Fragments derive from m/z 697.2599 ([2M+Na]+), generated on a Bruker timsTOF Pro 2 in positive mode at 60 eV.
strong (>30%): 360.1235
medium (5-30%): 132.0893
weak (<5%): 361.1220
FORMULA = C17H23NO4S
PRECURSOR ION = C34H46N2NaO8S2+
FRAGMENTS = 360.1235 C17H23NNaO4S+
